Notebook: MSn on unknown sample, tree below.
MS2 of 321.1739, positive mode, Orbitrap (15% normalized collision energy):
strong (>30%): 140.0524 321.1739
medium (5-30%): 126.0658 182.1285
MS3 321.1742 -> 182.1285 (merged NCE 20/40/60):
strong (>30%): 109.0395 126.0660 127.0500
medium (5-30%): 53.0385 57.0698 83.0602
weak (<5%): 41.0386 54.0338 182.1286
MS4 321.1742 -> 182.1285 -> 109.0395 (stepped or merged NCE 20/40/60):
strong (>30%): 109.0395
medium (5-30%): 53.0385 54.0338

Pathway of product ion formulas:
C16H25N4OS+ -(C7H9NS)-> C9H16N3O+ -(C4H11N)-> C5H5N2O+
ADDUCT: [M+H]+
FORMULA: C16H24N4OS
SMILES: Cc1csc(C(C)(C)NC(=O)c2cc(C)n(C(C)(C)C)n2)n1
NAME: 1-tert-butyl-5-methyl-N-[2-(4-methyl-1,3-thiazol-2-yl)propan-2-yl]-1H-pyrazole-3-carboxamide
